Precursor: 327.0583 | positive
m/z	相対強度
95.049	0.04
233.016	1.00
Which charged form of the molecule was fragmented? [M+H]+
Determine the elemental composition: C12H14N4O3S2
Substructure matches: sulfonamide, furan, imidazole
Putative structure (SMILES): Cc1ccc(CNS(=O)(=O)c2c(C)nc3sc(C)nn23)o1
Name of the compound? 2,6-DIMETHYL-N-[(5-METHYLFURAN-2-YL)METHYL]IMIDAZO[2,1-B][1,3,4]THIADIAZOLE-5-SULFONAMIDE
Instrument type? Orbitrap ID-X
CE: NCE 30
